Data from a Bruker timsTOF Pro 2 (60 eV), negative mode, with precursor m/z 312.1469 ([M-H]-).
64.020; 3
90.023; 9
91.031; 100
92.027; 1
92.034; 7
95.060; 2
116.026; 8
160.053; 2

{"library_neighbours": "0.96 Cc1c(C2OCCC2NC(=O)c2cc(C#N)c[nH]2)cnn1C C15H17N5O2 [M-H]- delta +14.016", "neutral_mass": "313.1539", "formula": "C16H19N5O2", "fragments": "116.026 C6H2N3-; 91.031 C5H3N2-; 90.023 C5H2N2-; 64.020 C4H2N-", "smiles": "CCn1cc(C2OCCCC2NC(=O)c2cc(C#N)c[nH]2)cn1"}
